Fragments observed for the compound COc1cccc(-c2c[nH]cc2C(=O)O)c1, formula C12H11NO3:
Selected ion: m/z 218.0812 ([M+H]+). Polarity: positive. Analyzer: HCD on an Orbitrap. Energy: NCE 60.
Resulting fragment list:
tall (above 30% of base peak): 102.046	115.054	129.057 [C9H7N+]	145.065	157.052 [C10H7NO+]. medium (5-30%): 128.049 [C9H6N+]	130.041	141.057 [C10H7N+]	142.065 [C10H8N+]	143.073 [C10H9N+]	172.076 [C11H10NO+]	185.047 [C11H7NO2+]. short (below 5%): 78.046 [C6H6+]	91.054 [C7H7+]	140.050 [C10H6N+]	161.047.
